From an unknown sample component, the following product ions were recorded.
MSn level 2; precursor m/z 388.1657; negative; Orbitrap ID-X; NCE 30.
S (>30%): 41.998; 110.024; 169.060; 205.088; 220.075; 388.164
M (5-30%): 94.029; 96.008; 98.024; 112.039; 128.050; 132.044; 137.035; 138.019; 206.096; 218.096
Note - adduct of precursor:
[M-H]-
Formula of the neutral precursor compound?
C23H23N3O3
Tentative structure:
COc1cc(CCC(=O)NCC(c2ccccc2)c2c[nH]c3ccccc23)on1
